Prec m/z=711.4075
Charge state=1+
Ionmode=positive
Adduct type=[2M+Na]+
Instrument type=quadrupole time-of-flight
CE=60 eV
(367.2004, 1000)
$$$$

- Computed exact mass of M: 344.2100
- Which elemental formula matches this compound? C20H28N2O3
